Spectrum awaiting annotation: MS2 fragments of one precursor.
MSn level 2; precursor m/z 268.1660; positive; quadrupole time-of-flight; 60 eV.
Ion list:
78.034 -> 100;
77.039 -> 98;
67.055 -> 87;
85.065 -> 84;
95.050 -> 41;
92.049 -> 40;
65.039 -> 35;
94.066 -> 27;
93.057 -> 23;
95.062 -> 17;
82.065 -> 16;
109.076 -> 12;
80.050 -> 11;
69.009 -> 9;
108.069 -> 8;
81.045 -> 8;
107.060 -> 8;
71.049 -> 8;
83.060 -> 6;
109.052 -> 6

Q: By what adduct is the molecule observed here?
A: [M+H]+
Q: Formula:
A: C13H21N3O3
Q: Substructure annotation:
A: amide; methoxy
Q: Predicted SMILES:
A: C(CC1(c2nc(C(C)(C)NC(C)=O)no2)CC1)OC
